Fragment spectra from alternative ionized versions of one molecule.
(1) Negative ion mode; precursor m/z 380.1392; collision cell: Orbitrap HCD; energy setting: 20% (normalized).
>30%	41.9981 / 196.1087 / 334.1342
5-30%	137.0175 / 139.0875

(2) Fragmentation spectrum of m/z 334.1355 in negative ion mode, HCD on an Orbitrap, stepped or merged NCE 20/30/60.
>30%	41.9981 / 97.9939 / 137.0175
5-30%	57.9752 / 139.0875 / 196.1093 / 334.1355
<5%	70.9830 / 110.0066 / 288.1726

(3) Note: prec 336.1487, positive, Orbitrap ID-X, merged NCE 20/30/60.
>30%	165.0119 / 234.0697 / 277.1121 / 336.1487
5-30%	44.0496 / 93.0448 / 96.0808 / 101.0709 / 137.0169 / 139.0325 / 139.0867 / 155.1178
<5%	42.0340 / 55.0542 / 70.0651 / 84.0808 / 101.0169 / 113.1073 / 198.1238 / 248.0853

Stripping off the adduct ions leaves 335.1410 from 380.1392 as [M+HCOO]-, 335.1428 from 334.1355 as [M-H]-, 335.1414 from 336.1487 as [M+H]+.
{"formula": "C15H21N5O2S", "fragments": "from the [M-H]- precursor, 196.1093 C9H14N3O2-, 139.0875 C7H11N2O-, 137.0175 C6H5N2S-, 41.9981 CNO-", "smiles": "CNC(=O)CN1CCC(NC(=O)c2sc3nccn3c2C)CC1"}
